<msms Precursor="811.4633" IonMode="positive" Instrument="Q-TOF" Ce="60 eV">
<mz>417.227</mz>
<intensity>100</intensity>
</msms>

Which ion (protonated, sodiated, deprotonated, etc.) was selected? [2M+Na]+
What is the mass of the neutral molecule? 394.2369
Molecular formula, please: C23H30N4O2
Determine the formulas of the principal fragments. 417.227 C23H30N4NaO2+
